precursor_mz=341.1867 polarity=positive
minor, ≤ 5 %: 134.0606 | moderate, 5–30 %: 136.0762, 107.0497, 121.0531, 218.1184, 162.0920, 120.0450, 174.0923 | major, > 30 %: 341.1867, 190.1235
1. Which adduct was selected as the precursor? [M+H]+
2. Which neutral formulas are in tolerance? C20H24N2O3 (+2.1 ppm), C18H26F2N2S (+2.8 ppm), C18H21FN6 (-5.1 ppm); 41 CHNOPSFCl formulas within 10 ppm
3. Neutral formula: C20H24N2O3
4. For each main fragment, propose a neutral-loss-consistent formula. 190.1235 C12H16NO+, 136.0762 C8H10NO+, 107.0497 C7H7O+
5. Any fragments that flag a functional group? 107.0497 = hydroxybenzyl
6. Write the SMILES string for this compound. c1(O)ccc(CC(=O)NC2CCN(c3ccccc3OC)CC2)cc1
7. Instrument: Bruker timsTOF Pro 2
8. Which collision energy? stepped 20/40/60 eV
9. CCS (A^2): 185.8
